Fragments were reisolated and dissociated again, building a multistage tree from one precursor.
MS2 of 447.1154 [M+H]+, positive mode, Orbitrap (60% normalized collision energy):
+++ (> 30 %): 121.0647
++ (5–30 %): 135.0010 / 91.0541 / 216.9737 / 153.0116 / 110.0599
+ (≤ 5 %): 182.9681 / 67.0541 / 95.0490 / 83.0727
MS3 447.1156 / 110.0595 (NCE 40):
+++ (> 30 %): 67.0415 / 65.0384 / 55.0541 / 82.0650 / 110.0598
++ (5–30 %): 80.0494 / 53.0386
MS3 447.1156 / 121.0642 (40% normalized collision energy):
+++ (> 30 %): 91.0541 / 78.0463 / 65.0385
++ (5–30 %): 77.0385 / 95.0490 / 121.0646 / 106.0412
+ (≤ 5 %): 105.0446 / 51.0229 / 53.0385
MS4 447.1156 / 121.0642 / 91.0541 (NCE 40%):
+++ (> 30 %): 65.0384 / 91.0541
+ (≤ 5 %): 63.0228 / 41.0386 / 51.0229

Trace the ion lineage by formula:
C20H23N4O4S2+, minus C14H15N3O3S2 gives C6H8NO+
C20H23N4O4S2+, minus C12H14N4O3S2 gives C8H9O+, minus CH2O gives C7H7+
Formula	C20H22N4O4S2
Smiles	COc1cccc(CNC(=O)C2CCCN(S(=O)(=O)c3cccc4nsnc34)C2)c1
Name	1-(2,1,3-benzothiadiazol-4-ylsulfonyl)-N-(3-methoxybenzyl)-3-piperidinecarboxamide
